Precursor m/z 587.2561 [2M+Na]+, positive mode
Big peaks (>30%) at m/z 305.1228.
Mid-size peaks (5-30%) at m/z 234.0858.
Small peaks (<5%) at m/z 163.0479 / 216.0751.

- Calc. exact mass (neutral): 282.1328
- Molecular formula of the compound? C12H18N4O4
- Identify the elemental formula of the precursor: C24H36N8NaO8+
- Anyone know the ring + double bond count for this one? 6
- Does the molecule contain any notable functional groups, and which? carboxylic acid; amide; pyrazole
- Give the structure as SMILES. CC(NC(=O)CN(C)C(=O)C(C)n1cccn1)C(=O)O
- Instrument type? Bruker timsTOF Pro 2
- Energy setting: 40 eV
- Collision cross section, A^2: 219.3
